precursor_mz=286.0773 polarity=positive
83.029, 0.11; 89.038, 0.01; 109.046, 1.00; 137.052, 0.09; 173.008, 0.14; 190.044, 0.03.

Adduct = [M+H]+
Neutral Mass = 285.0696
Formula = C10H12FN5O2S
Groups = sulfonamide; benzene ring; aryl fluoride
Smiles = Cc1cc(S(=O)(=O)NCc2nnnn2C)ccc1F
Name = 4-fluoro-3-methyl-N-[(1-methyl-1H-1,2,3,4-tetrazol-5-yl)methyl]benzene-1-sulfonamide
Instrument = Bruker timsTOF Pro 2
Collision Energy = 40 eV
Ccs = 162.3
